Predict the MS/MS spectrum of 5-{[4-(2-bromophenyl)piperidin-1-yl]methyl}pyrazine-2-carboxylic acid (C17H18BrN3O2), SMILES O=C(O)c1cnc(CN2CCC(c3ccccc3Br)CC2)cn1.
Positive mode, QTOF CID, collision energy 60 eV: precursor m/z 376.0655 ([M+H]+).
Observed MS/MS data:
70.066 121
102.048 96
115.055 188
128.063 111
129.071 488
130.079 999
168.966 108
252.039 540
CCS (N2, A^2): 186.7
